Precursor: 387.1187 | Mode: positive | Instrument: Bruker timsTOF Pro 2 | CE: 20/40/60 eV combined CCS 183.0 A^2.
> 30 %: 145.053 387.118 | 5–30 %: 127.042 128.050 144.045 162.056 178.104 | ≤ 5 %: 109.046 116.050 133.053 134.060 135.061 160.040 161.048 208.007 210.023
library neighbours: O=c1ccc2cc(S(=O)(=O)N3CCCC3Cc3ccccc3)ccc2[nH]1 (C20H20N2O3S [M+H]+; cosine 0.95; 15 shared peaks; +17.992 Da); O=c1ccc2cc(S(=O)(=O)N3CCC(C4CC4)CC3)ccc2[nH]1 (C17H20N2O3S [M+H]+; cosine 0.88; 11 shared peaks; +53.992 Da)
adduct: [M+H]+
formula: C20H19FN2O3S
smiles: O=c1ccc2cc(S(=O)(=O)N3CCCC3Cc3ccc(F)cc3)ccc2[nH]1
